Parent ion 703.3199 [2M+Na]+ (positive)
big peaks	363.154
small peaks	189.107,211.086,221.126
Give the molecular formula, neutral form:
C17H20N6O2
Which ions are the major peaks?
363.154 C17H20N6NaO2+
Calculate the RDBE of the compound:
11
In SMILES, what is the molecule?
C1C(OC)CN(Cc2cc(OC)ccn2)C1c1nnc2cnccn12
Identify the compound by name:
4-methoxy-2-{[(2S,4R)-4-methoxy-2-{[1,2,4]triazolo[4,3-a]pyrazin-3-yl}pyrrolidin-1-yl]methyl}pyridine
Instrument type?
Bruker timsTOF Pro 2
Collision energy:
20/40/60 eV combined
Collision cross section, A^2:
259.6
